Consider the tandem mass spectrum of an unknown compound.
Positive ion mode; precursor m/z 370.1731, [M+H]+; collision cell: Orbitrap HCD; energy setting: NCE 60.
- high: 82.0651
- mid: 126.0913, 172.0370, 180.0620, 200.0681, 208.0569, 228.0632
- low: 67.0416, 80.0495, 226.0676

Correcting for [M+H]+, the parent compound comes out at 370.1731 - 1.0073 = 369.1658 Da.
35 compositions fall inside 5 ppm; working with C18H22F3N3O2 (-1.6 ppm; RDBE 8).
Going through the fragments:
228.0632 C11H9F3NO+, loss of C7H14N2O
208.0569 C11H8F2NO+, loss of C7H15FN2O
200.0681 C10H9F3N+, loss of C8H14N2O2
180.0620 C10H8F2N+, loss of C8H15FN2O2
172.0370 C8H5F3N+, loss of C10H18N2O2
126.0913 C7H12NO+, loss of C11H11F3N2O
82.0651 C5H8N+, loss of C13H15F3N2O2
Substructures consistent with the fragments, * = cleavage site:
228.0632 *C1CC(=O)N(c2cccc(C(F)(F)F)c2)C1
172.0370 *CN(*)c1cccc(C(F)(F)F)c1
126.0913 *C(=O)CCC1CCNC1
82.0651 *CC1CCNC1
The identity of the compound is c1(C(F)(F)F)cccc(N2CC(NC(=O)CCC3CCNC3)CC2=O)c1, formula C18H22F3N3O2.
